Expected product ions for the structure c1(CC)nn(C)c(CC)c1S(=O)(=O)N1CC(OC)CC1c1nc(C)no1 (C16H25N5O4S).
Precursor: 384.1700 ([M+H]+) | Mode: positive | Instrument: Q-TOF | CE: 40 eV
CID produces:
70.0659 (5%) | 109.0766 (6%) | 137.1081 (10%) | 153.1027 (4%) | 155.0641 (6%) | 165.0489 (3%) | 201.0696 (100%)
